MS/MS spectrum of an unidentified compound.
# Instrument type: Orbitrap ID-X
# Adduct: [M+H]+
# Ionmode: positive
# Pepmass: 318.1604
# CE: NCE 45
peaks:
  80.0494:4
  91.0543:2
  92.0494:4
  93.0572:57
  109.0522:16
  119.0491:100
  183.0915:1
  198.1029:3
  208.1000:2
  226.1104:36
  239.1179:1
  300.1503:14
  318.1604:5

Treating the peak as [M+H]+ leaves a neutral of 318.1604 - 1.0073 = 317.1531 Da.
The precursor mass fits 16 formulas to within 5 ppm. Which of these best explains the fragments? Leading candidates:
C20H19N3O +1.0 ppm, 100%
C10H17F2N9O +2.2 ppm, 100%
C17H20FN3O2 -2.6 ppm, 100%
Tie-break: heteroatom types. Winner C20H19N3O (+1.0 ppm, RDBE 13); runner-up C10H17F2N9O needs more element kinds.
Product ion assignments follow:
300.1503 C20H18N3+, loss of water (H2O)
226.1104 C14H14N2O+, loss of C6H6N
198.1029 C12H12N3+, loss of C8H8O
119.0491 C8H7O+, loss of C12H13N3
93.0572 C6H7N+, loss of C14H13N2O
92.0494 C6H6N+, loss of C14H14N2O
80.0494 C5H6N+, loss of C15H14N2O
Cleavage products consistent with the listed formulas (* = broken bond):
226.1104 *Nc1ccc(NC(=O)c2cccc(C)c2)cc1
198.1029 *Nc1ccc(NCc2cccnc2)cc1
119.0491 *C(=O)c1cccc(C)c1
93.0572 *Cc1cccnc1
What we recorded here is 3-Methyl-N-(4-((pyridin-3-ylmethyl)amino)phenyl)benzamide, with formula C20H19N3O and SMILES Cc1cccc(C(=O)Nc2ccc(NCc3cccnc3)cc2)c1.
